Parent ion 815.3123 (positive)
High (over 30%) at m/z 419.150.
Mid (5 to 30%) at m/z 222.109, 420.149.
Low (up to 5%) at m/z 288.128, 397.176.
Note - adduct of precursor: [2M+Na]+. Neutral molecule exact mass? 396.1620. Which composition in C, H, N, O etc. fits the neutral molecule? C21H24N4O2S. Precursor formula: C42H48N8NaO4S2+. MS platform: Bruker timsTOF Pro 2. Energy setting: 40 eV. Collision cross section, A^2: 274.2.
